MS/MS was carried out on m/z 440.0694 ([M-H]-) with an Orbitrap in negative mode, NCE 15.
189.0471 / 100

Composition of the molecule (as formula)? C19H15F4N3O3S
Give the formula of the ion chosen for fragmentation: C19H14F4N3O3S-
Structure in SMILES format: O=S(=O)(NCCOc1ccc(-c2ccc(F)cc2)nn1)c1ccccc1C(F)(F)F
